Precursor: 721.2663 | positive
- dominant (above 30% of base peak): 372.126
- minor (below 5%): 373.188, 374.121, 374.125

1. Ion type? [2M+Na]+
2. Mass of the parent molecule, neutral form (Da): 349.1373
3. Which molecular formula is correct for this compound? C16H20FN5OS
4. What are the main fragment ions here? 372.126 C16H20FN5NaOS+
5. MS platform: Bruker timsTOF Pro 2
6. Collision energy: stepped 20/40/60 eV
7. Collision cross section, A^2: 253.1
